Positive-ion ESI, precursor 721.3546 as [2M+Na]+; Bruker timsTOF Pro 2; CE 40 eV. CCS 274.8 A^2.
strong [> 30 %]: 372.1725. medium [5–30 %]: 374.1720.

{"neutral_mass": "349.1824", "formula": "C18H27N3O2S", "precursor_ion": "C36H54N6NaO4S2+", "rdbe": "7"}
